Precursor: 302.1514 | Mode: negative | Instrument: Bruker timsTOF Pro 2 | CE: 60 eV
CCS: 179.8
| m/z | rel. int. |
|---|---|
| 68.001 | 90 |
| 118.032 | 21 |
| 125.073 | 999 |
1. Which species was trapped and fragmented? [M-H]-
2. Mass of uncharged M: 303.1583
3. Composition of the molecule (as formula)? C16H21N3O3
4. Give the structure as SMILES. CCCCC(=O)Nc1nonc1-c1ccc(OC(C)C)cc1
